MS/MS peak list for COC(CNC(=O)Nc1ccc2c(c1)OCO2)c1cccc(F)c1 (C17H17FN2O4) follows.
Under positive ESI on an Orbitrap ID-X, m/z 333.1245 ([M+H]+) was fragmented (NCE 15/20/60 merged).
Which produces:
#m/z  Abundance  Annotation
91.0539  18  C7H7+
111.0602  2  C7H8F+
117.0570  3  C8H7N+
118.0648  50  C8H8N+
121.0446  6  C8H6F+
136.0391  6  C7H6NO2+
138.0711  100  C8H9FN+
170.0974  14  C9H13FNO+
301.0984  53  C16H14FN2O3+
333.1228  13  C17H18FN2O4+
